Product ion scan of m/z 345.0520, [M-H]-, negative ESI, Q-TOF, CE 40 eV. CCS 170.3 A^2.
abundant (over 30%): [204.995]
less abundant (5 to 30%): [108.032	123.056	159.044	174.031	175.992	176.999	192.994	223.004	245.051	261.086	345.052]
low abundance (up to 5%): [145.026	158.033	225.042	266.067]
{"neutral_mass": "346.0599", "formula": "C14H13F3N2O3S", "fragments": "204.995 C8H4F3OS-; 192.994 C7H4F3OS-; 123.056 C6H7N2O-", "smiles": "S(=O)(=O)(Nc1cccn(C)c1=O)c1cc(C(F)(F)F)ccc1C"}
